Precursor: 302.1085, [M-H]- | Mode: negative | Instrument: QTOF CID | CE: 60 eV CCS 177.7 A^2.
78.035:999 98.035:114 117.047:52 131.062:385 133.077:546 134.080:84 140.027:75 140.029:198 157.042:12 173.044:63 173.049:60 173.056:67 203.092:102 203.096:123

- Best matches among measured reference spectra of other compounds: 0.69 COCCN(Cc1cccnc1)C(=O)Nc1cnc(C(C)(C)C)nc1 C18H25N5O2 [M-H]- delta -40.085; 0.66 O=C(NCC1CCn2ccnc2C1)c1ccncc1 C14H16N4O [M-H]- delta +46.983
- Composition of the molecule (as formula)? C14H17N5OS
- Interpreted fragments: 133.077 C8H9N2-; 131.062 C8H7N2-; 78.035 C5H4N-
- Structure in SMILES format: CC(c1cccnc1)N(C)C(=O)Nc1nc(C2CC2)ns1
- Which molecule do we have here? 3-(3-cyclopropyl-1,2,4-thiadiazol-5-yl)-1-methyl-1-[1-(pyridin-3-yl)ethyl]urea
